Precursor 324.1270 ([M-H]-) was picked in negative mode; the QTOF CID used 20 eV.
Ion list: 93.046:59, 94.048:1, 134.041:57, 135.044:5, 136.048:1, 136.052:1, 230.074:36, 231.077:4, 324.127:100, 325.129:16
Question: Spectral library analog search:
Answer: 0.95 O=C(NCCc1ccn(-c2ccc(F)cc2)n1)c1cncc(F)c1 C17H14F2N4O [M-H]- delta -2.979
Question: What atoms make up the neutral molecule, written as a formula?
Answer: C17H16FN5O
Question: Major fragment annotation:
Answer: 230.074 C12H9FN3O-; 93.046 C5H5N2-
Question: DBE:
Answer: 12
Question: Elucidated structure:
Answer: Cc1nnccc1C(=O)NCCc1ccn(-c2ccc(F)cc2)n1
